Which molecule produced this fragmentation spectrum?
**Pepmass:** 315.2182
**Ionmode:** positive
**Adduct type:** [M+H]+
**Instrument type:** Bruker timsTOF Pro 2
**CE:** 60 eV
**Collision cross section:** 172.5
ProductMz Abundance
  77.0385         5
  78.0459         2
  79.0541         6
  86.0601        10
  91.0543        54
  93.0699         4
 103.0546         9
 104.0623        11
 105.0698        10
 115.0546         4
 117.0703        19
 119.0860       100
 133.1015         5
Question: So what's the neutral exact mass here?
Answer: 314.2107
Question: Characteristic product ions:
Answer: 91.0543 = benzyl/tropylium, 77.0385 = phenyl
Question: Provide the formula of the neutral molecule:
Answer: C18H26N4O
Question: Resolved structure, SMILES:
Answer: CCc1ccc(C(NC(=O)CCCn2cncn2)C(C)C)cc1
